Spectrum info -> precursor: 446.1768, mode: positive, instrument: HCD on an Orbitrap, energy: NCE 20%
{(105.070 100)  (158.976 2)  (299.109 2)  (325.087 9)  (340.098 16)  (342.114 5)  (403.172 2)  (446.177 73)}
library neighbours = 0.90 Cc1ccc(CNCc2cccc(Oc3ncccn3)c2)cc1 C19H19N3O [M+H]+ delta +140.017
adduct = [M+H]+
formula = C24H29Cl2N3O
precursor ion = C24H30Cl2N3O+
rdbe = 11
class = Organoheterocyclic compounds / Azaspirodecane derivatives
smiles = Cc1ccc(CNC(=O)N2CCCC3(CCN(Cc4ccc(Cl)c(Cl)c4)C3)C2)cc1
